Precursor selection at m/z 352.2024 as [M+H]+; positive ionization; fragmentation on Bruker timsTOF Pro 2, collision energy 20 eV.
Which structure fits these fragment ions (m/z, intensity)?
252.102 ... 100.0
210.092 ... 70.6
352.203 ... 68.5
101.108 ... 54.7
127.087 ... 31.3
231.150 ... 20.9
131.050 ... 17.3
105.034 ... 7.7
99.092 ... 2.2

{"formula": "C21H25N3O2", "name": "N-[3-(4-methylpiperazin-1-yl)-3-oxo-1-phenylpropyl]benzamide", "smiles": "CN1CCN(C(=O)CC(NC(=O)c2ccccc2)c2ccccc2)CC1"}
